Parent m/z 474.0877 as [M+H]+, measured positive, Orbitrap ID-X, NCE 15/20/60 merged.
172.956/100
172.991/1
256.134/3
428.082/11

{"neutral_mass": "473.0797", "formula": "C24H21Cl2NO5", "class": "Carboxylic acids and derivatives / Amino acids, peptides, and analogues", "smiles": "O(C)c1cccc(OC)c1-c1ccc(CC(NC(=O)c2c(Cl)cccc2Cl)C(=O)O)cc1"}
